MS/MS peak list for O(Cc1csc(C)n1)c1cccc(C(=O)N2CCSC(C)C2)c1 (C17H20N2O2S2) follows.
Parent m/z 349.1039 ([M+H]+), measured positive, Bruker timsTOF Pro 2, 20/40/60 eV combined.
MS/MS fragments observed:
BIG PEAKS | 232.0438, 112.0224
MID-SIZE PEAKS | 349.1049, 204.0488, 163.0225, 176.0540, 70.9959
SMALL PEAKS | 121.0296, 135.0273, 147.0452, 91.0548, 191.0168
